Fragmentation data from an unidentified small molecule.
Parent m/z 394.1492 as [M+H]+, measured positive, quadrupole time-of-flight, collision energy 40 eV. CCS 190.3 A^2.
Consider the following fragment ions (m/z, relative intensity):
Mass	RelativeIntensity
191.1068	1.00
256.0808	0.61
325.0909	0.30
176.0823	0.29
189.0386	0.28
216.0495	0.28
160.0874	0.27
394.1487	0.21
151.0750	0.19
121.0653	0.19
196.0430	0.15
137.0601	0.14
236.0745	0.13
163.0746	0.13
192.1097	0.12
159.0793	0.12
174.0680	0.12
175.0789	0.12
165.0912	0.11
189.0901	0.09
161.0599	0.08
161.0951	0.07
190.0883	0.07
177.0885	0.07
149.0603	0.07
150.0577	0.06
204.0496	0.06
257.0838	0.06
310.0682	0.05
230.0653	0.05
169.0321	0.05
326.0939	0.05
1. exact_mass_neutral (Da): 393.1413
2. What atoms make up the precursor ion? C18H19F3N5O2+
3. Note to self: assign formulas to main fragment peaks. 256.0808 C10H9F3N5+, 216.0495 C7H5F3N5+, 196.0430 C7H4F2N5+, 191.1068 C12H15O2+, 189.0386 C6H4F3N4+, 151.0750 C9H11O2+, 137.0601 C8H9O2+, 121.0653 C8H9O+
4. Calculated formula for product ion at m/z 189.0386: C6H4F3N4+
5. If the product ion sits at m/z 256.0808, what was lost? C8H10O2
6. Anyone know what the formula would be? C18H18F3N5O2
7. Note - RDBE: 11
8. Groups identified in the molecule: methoxy, aniline nitrogen, benzene ring, pyrrolidine, trifluoromethyl
9. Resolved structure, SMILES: C1CCN(c2ccc3nnc(C(F)(F)F)n3n2)C1c1ccc(OC)cc1OC
